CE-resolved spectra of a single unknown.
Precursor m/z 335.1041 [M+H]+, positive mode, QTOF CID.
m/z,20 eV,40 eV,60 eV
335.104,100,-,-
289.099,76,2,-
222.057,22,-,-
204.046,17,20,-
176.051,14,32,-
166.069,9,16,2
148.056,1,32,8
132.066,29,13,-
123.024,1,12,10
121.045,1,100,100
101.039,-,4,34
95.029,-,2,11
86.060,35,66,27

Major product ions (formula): 289.099 C15H14FN2O3+, 204.046 C11H7FNO2+, 176.051 C10H7FNO+, 148.056 C9H7FN+, 132.066 C5H10NO3+, 95.029 C6H4F+, 86.060 C4H8NO+. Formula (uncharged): C16H15FN2O5. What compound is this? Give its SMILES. C1COCC(C(=O)O)N1C(=O)Cc1coc(-c2ccc(F)cc2)n1.
